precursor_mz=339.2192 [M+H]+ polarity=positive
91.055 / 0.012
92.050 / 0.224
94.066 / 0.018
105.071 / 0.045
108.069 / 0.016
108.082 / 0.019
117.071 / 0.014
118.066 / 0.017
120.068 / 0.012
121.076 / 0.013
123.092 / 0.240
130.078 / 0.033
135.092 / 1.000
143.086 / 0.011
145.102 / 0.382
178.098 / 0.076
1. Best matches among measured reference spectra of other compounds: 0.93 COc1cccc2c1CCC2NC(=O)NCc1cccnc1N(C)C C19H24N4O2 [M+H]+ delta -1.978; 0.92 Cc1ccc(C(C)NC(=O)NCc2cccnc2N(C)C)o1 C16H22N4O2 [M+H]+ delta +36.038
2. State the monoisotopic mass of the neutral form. 338.2107
3. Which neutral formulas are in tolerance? C20H26N4O (+3.7 ppm), C12H30N6O3S (+5.7 ppm), C18H36Cl2O (-7.1 ppm), C17H32F2O2S (+8.3 ppm); 23 CHNOPSFCl formulas within 10 ppm
4. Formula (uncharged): C20H26N4O
5. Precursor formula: C20H27N4O+
6. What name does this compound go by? 3-{[2-(dimethylamino)pyridin-3-yl]methyl}-1-(7-methyl-1,2,3,4-tetrahydronaphthalen-1-yl)urea
7. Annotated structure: Cc1ccc2c(c1)C(NC(=O)NCc1cccnc1N(C)C)CCC2
8. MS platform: Bruker timsTOF Pro 2
9. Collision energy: 40 eV
10. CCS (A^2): 187.1
